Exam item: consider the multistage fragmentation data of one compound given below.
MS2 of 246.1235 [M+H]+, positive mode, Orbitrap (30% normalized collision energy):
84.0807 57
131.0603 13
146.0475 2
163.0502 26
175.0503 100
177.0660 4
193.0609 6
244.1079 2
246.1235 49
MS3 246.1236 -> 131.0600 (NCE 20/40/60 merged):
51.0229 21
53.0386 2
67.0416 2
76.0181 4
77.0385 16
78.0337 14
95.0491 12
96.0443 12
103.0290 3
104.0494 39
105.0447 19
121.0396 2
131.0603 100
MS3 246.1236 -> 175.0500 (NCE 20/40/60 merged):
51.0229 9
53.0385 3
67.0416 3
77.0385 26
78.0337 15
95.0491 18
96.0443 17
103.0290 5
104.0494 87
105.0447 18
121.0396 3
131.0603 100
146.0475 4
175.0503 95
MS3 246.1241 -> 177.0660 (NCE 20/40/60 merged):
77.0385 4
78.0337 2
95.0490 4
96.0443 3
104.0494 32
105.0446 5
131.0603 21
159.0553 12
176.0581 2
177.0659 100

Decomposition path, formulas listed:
C13H16N3O2+ -(C5H9NO2)-> C8H7N2+
C13H16N3O2+ -(C4H9N)-> C9H7N2O2+
C13H16N3O2+ -(C4H7N)-> C9H9N2O2+
1. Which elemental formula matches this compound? C13H15N3O2
2. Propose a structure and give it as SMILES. O=C(O)c1cccn2cc(CN3CCCC3)nc12
3. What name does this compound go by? 2-(pyrrolidin-1-ylmethyl)imidazo[1,2-a]pyridine-8-carboxylic acid
